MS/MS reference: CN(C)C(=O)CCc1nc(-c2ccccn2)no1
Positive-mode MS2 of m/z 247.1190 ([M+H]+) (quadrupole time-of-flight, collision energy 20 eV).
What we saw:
72.045; 5
100.076; 25
120.056; 100
128.071; 78
131.061; 2
174.067; 64
202.062; 28
247.119; 64
